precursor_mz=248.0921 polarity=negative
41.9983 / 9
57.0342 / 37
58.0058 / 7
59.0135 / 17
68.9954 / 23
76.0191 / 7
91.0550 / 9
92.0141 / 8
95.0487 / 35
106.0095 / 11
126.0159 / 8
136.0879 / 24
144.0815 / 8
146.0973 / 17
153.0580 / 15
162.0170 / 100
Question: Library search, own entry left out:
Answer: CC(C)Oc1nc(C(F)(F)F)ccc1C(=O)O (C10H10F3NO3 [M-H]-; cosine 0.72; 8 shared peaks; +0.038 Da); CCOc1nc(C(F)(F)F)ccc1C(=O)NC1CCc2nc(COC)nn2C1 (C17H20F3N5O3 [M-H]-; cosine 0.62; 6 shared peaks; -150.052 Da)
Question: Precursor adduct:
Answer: [M-H]-
Question: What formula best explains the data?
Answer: C13H15NO4
Question: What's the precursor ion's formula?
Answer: C13H14NO4-
Question: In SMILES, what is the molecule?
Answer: CC1OCC(=O)N(Cc2ccccc2)C1C(=O)O
Question: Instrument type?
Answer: Orbitrap ID-X
Question: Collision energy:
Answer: NCE 60%
